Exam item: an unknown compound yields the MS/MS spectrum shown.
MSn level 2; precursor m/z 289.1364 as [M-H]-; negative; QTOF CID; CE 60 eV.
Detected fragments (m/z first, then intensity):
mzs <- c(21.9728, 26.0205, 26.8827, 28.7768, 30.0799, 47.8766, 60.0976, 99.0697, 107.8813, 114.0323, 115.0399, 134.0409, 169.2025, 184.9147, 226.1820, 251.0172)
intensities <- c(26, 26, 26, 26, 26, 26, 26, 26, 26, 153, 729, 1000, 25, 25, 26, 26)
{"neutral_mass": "290.1431", "formula": "C16H19FN2O2", "rdbe": "8", "smiles": "COC1CCCCC1NC(=O)c1cc2c(F)cccc2[nH]1"}
